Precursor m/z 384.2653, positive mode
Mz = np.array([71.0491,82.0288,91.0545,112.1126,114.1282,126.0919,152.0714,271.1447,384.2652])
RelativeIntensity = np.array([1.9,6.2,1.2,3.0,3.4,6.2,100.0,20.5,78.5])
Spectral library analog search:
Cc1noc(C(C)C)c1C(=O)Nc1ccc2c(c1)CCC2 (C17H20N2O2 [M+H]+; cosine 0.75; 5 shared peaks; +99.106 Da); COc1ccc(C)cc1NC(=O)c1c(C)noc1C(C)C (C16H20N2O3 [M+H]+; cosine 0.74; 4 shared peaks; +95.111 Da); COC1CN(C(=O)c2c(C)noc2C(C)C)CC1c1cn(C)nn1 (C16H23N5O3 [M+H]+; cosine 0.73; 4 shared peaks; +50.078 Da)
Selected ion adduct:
[M+H]+
What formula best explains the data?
C23H33N3O2
Peak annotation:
271.1447 C16H19N2O2+; 152.0714 C8H10NO2+; 126.0919 C7H12NO+; 114.1282 C7H16N+; 82.0288 C4H4NO+
Deduced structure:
Cc1noc(C(C)C)c1C(=O)NCc1ccc(CN2CC(C)CC(C)C2)cc1
Which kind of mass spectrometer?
Bruker timsTOF Pro 2
Which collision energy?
20/40/60 eV combined
Collision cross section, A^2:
204.0
